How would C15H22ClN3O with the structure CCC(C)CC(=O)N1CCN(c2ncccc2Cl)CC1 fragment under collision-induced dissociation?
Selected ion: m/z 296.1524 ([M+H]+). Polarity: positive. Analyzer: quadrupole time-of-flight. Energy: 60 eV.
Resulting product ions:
76.019 / 8 [C5H2N+], 92.051 / 6 [C6H6N+], 93.048 / 3, 111.995 / 46 [C5H3ClN+], 114.011 / 6 [C5H5ClN+], 119.061 / 15 [C7H7N2+], 120.069 / 2 [C7H8N2+], 128.026 / 14, 129.022 / 8 [C5H6ClN2+], 155.038 / 100 [C7H8ClN2+]
